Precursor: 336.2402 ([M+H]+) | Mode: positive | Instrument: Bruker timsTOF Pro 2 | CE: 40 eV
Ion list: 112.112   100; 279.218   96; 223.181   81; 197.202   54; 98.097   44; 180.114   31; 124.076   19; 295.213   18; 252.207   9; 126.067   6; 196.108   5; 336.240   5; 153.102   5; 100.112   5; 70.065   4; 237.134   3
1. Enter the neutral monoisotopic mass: 335.2321
2. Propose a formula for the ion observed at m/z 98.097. C6H12N+
3. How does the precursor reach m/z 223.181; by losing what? C4H7N3O
4. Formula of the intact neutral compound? C17H29N5O2
5. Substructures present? tertiary amine, urea, piperidine
6. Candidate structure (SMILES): Cc1nonc1CNC(=O)N1CCCC(CN2CCC(C)CC2)C1
